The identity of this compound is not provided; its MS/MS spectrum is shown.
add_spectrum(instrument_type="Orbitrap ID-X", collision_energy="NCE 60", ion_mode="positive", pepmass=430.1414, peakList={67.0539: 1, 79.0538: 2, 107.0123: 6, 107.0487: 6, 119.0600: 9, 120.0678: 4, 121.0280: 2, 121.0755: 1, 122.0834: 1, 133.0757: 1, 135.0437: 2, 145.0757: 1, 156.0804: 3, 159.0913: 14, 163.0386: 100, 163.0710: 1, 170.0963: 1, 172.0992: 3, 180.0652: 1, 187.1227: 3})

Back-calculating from [M+H]+, 430.1414 - 1.0073 yields a neutral mass of 429.1341 Da.
Taking C21H23N3O5S from the 102 candidates at 5 ppm (-4.0 ppm error, RDBE 12).
Fragment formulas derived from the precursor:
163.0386 C9H7O3+, loss of C12H17N3O2S
159.0913 C10H11N2+, loss of C11H13NO5S
119.0600 C7H7N2+, loss of C14H17NO5S
107.0487 C7H7O+, loss of C14H17N3O4S
107.0123 C6H3O2+, loss of C15H21N3O3S
Fragment-to-structure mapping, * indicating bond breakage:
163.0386 *C(=O)c1cccc2c1OCCO2
Correct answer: CN1c2ccccc2N(C2CCN(C(=O)c3cccc4c3OCCO4)CC2)S1(=O)=O with formula C21H23N3O5S
